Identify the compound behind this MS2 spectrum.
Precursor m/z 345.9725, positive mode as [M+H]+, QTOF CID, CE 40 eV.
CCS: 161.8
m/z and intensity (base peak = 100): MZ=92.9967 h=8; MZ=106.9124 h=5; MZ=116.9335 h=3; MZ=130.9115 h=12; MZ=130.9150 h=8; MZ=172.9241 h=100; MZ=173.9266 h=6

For [M+H]+ the neutral molecule weighs 345.9725 - 1.0073 = 344.9652.
The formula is C12H12BrNO4S (-5.3 ppm, RDBE 7).
Fragment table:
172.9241 C5H2BrO2+, loss of C7H11NO2S
92.9967 C5HO2+, loss of C7H12BrNO2S
Structural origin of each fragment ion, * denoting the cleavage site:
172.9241 *C(=O)c1ccoc1Br
92.9967 *C(=O)c1ccoc1*
Pretty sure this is 2-bromo-N-(1,1-dioxo-1lambda6-thiolan-3-yl)-N-(prop-2-yn-1-yl)furan-3-carboxamide, C12H12BrNO4S, SMILES c1(C(=O)N(CC#C)C2CCS(=O)(=O)C2)ccoc1Br.
